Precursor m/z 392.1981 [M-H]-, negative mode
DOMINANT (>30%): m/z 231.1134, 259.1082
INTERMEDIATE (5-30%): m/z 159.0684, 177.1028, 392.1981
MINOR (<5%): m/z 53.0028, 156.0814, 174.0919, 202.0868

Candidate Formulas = C23H27N3O3 (+0.3 ppm), C15H29ClFN7O2 (-0.4 ppm), C15H28F5N3O3 (+0.7 ppm); 32 CHNOPSFCl formulas within 5 ppm
Formula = C23H27N3O3
Smiles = CCc1ccccc1N1CC(C(=O)Nc2ccc(CC(=O)N(C)C)cc2)CC1=O
Name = N-{4-[(dimethylcarbamoyl)methyl]phenyl}-1-(2-ethylphenyl)-5-oxopyrrolidine-3-carboxamide
Instrument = Orbitrap ID-X
Collision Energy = NCE 20/30/60 merged
